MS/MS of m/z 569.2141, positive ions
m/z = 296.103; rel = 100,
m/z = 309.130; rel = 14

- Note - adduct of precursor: [2M+Na]+
- Neutral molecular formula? C14H15N3O3
- MS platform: Bruker timsTOF Pro 2
- Which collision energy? 20 eV
- Collision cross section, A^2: 232.2
